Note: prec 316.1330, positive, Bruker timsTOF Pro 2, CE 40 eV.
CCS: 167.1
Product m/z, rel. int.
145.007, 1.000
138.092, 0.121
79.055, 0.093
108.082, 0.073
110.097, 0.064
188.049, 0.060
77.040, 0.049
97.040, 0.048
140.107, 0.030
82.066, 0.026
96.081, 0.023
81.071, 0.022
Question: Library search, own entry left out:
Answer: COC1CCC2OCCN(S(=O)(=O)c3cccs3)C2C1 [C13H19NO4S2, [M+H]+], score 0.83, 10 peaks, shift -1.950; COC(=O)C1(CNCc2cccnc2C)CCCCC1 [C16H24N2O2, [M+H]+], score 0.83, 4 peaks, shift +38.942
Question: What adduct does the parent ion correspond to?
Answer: [M+H]+
Question: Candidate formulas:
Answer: C13H21N3O4S (+1.4 ppm), C11H23F2N3OS2 (+2.1 ppm), C15H22ClNO4 (+6.3 ppm), C9H14F5N7 (+8.4 ppm); 46 CHNOPSFCl formulas within 10 ppm
Question: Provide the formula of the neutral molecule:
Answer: C13H21N3O4S
Question: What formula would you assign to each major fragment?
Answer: 145.007 C4H5N2O2S+; 138.092 C8H12NO+; 79.055 C6H7+
Question: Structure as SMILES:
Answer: COC1CCC2OCCN(S(=O)(=O)c3cnn(C)c3)C2C1
